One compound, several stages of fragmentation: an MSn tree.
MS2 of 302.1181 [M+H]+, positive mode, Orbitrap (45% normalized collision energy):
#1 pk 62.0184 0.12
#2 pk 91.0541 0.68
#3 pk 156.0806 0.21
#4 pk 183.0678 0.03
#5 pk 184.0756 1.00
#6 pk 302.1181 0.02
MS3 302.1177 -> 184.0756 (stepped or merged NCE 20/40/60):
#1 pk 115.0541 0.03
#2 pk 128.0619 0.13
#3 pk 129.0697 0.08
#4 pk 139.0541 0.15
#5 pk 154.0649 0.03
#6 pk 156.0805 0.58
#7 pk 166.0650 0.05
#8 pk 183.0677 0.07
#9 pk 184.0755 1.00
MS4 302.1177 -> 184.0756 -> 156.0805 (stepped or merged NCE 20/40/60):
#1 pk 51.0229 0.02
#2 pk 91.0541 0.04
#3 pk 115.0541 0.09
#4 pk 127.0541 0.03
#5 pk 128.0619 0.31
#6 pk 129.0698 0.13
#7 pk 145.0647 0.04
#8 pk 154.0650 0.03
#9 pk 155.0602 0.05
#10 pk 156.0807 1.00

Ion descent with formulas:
C20H16NO2+ -(C8H6O)-> C12H10NO+ -(CO)-> C11H10N+
formula	C20H15NO2
smiles	O=C(Cc1ccccc1)Nc1ccc2c(c1)oc1ccccc12
